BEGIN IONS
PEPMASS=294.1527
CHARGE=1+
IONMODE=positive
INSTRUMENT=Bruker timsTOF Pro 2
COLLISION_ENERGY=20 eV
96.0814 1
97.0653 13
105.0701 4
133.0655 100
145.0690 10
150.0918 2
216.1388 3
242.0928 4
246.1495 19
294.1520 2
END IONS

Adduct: [M+H]+. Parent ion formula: C16H24NO2S+. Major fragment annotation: 246.1495 C15H20NO2+; 145.0690 C7H13OS+; 133.0655 C9H9O+; 105.0701 C8H9+; 97.0653 C6H9O+. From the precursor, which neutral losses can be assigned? CH4S (methanethiol) to 246.1495. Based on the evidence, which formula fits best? C16H23NO2S. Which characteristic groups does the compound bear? amide; thioether; benzene ring. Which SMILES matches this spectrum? CSC1(CNC(=O)c2ccc(C)cc2C)CCOCC1.
